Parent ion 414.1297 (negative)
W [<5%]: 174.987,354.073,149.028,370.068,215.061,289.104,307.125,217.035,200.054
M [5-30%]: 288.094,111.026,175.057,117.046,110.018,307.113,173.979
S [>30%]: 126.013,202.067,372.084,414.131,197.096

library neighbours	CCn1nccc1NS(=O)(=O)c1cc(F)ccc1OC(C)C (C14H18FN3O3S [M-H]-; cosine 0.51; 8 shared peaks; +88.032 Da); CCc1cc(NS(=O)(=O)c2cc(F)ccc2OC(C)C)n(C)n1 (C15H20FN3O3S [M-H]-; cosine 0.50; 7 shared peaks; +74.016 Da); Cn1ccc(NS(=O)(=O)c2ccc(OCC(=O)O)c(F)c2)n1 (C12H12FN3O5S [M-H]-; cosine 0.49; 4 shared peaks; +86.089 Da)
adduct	[M-H]-
neutral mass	415.1366
candidate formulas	C21H22FN3O3S (+0.9 ppm), C18H26ClF4NOS (+2.4 ppm), C17H24ClFN5O2P (+7.1 ppm), C15H29NO8S2 (+8.5 ppm); 166 CHNOPSFCl formulas within 10 ppm
formula	C21H22FN3O3S
fragments	372.084 C18H15FN3O3S-, 354.073 C18H13FN3O2S-, 174.987 C6H4FO3S-, 111.026 C6H4FO-
smiles	CC(C)Oc1ccc(F)cc1S(=O)(=O)Nc1cc(C2CC2)nn1-c1ccccc1
instrument	Bruker timsTOF Pro 2
collision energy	40 eV
ccs	194.0
